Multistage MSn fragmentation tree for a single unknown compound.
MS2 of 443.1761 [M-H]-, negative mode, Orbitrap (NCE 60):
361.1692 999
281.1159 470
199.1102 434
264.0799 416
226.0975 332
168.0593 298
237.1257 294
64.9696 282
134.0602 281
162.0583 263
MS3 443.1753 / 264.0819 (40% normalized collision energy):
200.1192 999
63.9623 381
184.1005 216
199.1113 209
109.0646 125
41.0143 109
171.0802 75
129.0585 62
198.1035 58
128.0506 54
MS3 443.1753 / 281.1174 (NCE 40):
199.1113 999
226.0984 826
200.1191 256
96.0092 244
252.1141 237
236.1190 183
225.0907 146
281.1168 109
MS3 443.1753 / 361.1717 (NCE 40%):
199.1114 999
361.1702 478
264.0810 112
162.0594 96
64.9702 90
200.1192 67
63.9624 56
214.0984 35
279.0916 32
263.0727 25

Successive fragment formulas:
C22H27N4O4S-, minus C4H2O2 gives C18H25N4O2S-
Determine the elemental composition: C22H28N4O4S. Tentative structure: CCc1nn2c(c1-c1ccc(C)c(S(=O)(=O)N3CCCCCC3)c1)NC(=O)CCC2=O. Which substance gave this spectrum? 3-[3-(AZEPANE-1-SULFONYL)-4-METHYLPHENYL]-2-ETHYL-4H,5H,6H,7H,8H-PYRAZOLO[1,5-A][1,3]DIAZEPINE-5,8-DIONE.
